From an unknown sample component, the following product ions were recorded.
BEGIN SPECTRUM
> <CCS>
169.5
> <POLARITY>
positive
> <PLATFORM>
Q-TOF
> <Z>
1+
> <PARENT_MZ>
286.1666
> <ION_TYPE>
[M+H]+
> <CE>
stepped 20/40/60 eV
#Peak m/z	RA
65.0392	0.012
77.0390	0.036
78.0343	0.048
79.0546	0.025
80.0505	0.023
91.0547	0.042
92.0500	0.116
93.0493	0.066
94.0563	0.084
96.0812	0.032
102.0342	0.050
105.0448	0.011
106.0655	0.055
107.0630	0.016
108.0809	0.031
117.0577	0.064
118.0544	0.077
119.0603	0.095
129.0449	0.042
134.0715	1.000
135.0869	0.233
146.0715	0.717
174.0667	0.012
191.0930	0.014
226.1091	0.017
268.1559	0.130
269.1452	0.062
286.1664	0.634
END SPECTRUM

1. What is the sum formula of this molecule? C15H19N5O
2. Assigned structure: Cc1nn(CC(=O)N2CC3CCC3(N)C2)c2ncccc12
